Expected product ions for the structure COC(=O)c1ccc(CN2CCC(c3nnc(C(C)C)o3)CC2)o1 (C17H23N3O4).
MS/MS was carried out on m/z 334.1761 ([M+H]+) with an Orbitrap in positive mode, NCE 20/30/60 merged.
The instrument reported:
| Peak m/z | Abund | assignment |
| --- | --- | --- |
| 51.0227 | 2 | C4H3+ |
| 79.0174 | 21 | C5H3O+ |
| 82.0648 | 4 | C5H8N+ |
| 83.0487 | 8 | C5H7O+ |
| 111.0436 | 43 | C6H7O2+ |
| 139.0386 | 100 | C7H7O3+ |
| 194.1287 | 4 | C10H16N3O+ |
| 302.1502 | 2 | C16H20N3O3+ |
| 334.1763 | 58 | C17H24N3O4+ |
